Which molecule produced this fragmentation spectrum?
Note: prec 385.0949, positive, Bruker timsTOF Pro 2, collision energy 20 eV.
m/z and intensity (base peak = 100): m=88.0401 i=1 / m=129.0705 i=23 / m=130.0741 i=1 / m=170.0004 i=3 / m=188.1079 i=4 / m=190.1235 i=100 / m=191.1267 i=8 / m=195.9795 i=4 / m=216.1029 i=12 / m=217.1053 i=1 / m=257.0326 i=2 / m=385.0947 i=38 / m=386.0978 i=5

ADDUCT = [M+H]+
PRECURSOR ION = C16H16F3N4O2S+
FORMULA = C16H15F3N4O2S
RDBE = 10
GROUPS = urea, benzene ring, morpholine, trifluoromethyl
NAME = N-[5-(trifluoromethyl)-1,3,4-thiadiazol-2-yl]-2,3-dihydrospiro[indene-1,2'-morpholine]-4'-carboxamide
SMILES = O=C(Nc1nnc(C(F)(F)F)s1)N1CCOC2(CCc3ccccc32)C1
